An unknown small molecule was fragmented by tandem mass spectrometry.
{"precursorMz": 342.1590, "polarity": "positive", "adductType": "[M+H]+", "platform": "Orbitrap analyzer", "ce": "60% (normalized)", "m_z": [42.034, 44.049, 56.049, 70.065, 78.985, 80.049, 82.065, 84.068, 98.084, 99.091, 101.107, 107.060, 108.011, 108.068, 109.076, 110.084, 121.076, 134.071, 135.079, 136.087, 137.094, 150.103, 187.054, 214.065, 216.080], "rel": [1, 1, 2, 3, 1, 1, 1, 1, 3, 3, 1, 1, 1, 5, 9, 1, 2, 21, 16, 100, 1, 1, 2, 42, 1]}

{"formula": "C14H23N5O3S", "smiles": "CN1CCN(C(=O)C2c3cnn(C)c3CCN2S(C)(=O)=O)CC1"}
